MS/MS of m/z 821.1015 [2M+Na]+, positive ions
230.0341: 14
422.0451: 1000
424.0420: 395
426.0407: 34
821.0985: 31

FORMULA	C18H14ClN5O2S
INSTRUMENT	Bruker timsTOF Pro 2
COLLISION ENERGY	20/40/60 eV combined
CCS	266.9
